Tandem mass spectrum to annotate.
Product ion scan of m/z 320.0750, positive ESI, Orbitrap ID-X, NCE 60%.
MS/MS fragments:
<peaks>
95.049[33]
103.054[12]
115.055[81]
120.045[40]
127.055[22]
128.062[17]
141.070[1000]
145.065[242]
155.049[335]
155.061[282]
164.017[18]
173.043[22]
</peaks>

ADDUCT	[M+H]+
NEUTRAL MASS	319.0667
PRECURSOR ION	C19H14NO2S+
FRAGMENTS	155.049 C11H7O+; 141.070 C11H9+; 120.045 C7H6NO+
FORMULA	C19H13NO2S
RDBE	14
GROUPS	ketone; thioether; benzene ring
NAME	2-[(Benzoxazole-2-ylthio)acetyl]naphthalene
SMILES	O=C(CSc1nc2ccccc2o1)c1ccc2ccccc2c1
